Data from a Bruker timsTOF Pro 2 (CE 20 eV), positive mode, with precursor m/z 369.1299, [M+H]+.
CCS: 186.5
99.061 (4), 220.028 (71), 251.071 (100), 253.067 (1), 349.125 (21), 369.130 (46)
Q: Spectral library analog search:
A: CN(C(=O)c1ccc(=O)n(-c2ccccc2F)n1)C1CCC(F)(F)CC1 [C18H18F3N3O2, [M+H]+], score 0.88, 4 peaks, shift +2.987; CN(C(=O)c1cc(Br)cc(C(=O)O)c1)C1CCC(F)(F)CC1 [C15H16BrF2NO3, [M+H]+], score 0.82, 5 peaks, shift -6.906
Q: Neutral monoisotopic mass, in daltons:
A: 368.1215
Q: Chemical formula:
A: C17H19ClF2N4O
Q: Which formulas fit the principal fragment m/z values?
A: 349.125 C17H19ClFN4O+; 251.071 C11H12ClN4O+; 220.028 C10H7ClN3O+
Q: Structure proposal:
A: Cc1nn(-c2cccc(Cl)c2)nc1C(=O)N(C)C1CCC(F)(F)CC1
Q: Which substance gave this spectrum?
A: 2-(3-chlorophenyl)-N-(4,4-difluorocyclohexyl)-N,5-dimethyl-2H-1,2,3-triazole-4-carboxamide
